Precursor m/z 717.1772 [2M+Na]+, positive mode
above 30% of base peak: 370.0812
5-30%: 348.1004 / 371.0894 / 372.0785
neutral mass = 347.0924
formula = C18H18ClNO4
precursor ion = C36H36Cl2N2NaO8+
rdbe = 10
smiles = Cc1oc(CN(C)C(=O)C2(c3cccc(Cl)c3)CC2)cc1C(=O)O
instrument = Bruker timsTOF Pro 2
collision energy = 20/40/60 eV combined
ccs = 244.2
